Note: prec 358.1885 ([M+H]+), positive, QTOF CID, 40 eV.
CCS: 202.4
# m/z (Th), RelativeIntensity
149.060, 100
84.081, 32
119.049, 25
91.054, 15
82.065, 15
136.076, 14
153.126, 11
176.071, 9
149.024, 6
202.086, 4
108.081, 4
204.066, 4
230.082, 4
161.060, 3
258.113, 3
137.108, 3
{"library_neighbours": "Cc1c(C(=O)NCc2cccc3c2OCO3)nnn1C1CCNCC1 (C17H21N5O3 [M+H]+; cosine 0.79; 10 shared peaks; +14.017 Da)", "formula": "C18H23N5O3", "diagnostic_ions": "91.054 = benzyl/tropylium; 84.081 = tetrahydropyridinium (piperidine type)", "smiles": "O1COc2cc(C(C)NC(=O)c3nnn(C4CCNCC4)c3C)ccc21"}
